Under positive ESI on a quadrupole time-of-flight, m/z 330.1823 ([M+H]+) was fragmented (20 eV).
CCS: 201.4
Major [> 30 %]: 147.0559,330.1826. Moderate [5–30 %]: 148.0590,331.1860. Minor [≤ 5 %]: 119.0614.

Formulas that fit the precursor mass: C12H29Cl2N5O (+0.3 ppm), C18H23N3O3 (+3.3 ppm), C16H25F2N3S (+3.9 ppm), C18H23F4N (-5.0 ppm), C18H26ClF2N (+8.6 ppm); 35 CHNOPSFCl formulas within 10 ppm. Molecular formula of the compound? C18H23N3O3. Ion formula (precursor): C18H24N3O3+. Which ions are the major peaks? 147.0559 C8H7N2O+. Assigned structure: CC(C)OC1CCC(NC(=O)c2cc(-c3ccncc3)on2)CC1.
